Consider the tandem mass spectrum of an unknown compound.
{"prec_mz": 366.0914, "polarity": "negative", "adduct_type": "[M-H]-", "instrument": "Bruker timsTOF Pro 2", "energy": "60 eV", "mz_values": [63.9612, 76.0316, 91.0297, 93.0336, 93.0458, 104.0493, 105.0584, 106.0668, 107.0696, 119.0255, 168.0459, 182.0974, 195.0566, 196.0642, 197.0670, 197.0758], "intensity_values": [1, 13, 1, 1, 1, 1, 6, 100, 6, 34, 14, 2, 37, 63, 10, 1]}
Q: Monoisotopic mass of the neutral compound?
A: 367.0991
Q: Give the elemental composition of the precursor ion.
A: C19H16N3O3S-
Q: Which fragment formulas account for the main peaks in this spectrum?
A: 196.0642 C12H8N2O-; 195.0566 C12H7N2O-; 106.0668 C7H8N-
Q: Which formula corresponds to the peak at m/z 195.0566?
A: C12H7N2O-
Q: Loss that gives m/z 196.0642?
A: C7H8NO2S
Q: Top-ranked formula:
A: C19H17N3O3S
Q: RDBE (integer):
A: 13
Q: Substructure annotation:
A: amide; aniline nitrogen; sulfonamide; benzene ring; pyridine
Q: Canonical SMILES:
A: N(c1ccc(C)cc1)S(=O)(=O)c1cccc(C(=O)Nc2cccnc2)c1
